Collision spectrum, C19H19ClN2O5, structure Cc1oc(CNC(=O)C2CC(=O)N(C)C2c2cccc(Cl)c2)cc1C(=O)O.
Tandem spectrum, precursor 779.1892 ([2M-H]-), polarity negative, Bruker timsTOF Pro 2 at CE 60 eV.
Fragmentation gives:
[
- 98.0234 (6)
- 110.0604 (100)
- 234.0319 (21)
- 251.0590 (13)
- 345.1003 (29)
]
